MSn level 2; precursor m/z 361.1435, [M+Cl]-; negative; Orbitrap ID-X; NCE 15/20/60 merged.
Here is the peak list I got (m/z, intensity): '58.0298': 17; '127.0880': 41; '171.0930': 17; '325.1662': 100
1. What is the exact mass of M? 326.1743
2. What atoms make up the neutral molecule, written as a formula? C18H22N4O2
3. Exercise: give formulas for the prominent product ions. 325.1662 C18H21N4O2-; 171.0930 C11H11N2-; 127.0880 C6H11N2O-; 58.0298 C2H4NO-
4. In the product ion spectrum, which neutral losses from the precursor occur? ClH (hydrogen chloride) to 325.1662
5. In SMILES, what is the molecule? c1cccc2c(NC(=O)N3CCCC(C(N)=O)C3)cc(CC)nc12
